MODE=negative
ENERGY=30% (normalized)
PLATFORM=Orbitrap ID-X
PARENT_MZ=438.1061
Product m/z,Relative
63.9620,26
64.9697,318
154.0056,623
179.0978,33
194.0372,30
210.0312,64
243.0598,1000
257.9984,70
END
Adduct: [M-H]-
Formula: C20H23ClFN3O3S
Groups: amide, aniline nitrogen, sulfonamide, benzene ring, piperazine, aryl fluoride, aryl chloride
Smiles: O=C(NCCCS(=O)(=O)N1CCN(c2ccc(F)cc2)CC1)c1ccc(Cl)cc1
